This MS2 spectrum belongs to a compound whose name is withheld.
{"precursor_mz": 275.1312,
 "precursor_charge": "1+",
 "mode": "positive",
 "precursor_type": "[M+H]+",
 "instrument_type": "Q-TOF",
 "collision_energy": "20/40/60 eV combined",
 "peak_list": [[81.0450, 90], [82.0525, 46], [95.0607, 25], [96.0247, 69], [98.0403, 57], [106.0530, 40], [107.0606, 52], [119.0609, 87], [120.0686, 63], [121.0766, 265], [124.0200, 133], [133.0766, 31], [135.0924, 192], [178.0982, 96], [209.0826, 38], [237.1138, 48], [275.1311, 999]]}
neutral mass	274.1230
precursor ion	C14H16FN4O+
fragments	178.0982 C9H12N3O+, 124.0200 C6H3FNO+, 120.0686 C7H8N2+, 119.0609 C7H7N2+, 107.0606 C6H7N2+, 98.0403 C5H5FN+, 96.0247 C5H3FN+, 81.0450 C4H5N2+
formula	C14H15FN4O
rdbe	9
groups	amide; pyridine; imidazole; aryl fluoride
smiles	O=C(NCC1CCn2ccnc2C1)c1ccncc1F
